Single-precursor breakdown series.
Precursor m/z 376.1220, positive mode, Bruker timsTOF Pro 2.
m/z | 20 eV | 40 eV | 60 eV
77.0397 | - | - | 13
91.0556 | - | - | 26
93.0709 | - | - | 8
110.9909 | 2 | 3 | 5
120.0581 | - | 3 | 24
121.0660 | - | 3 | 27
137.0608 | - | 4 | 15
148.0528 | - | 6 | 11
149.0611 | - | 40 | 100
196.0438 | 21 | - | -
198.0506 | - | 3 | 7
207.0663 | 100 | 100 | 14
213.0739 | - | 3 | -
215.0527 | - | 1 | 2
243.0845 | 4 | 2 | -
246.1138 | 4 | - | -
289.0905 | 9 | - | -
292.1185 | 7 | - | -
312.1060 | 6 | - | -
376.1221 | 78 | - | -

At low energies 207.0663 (C11H11O4+) dominates the spectrum; 149.0611 (C9H9O2+) does so at high energies.
{"adduct": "[M+H]+", "fragments": "207.0663 C11H11O4+; 196.0438 C9H10NO2S+; 149.0611 C9H9O2+; 148.0528 C9H8O2+; 137.0608 C8H9O2+; 121.0660 C8H9O+; 120.0581 C8H8O+; 91.0556 C7H7+", "formula": "C19H21NO5S", "smiles": "Cc1cc(C(=O)N2CCOC(c3ccsc3)C2)cc(C)c1OCC(=O)O"}
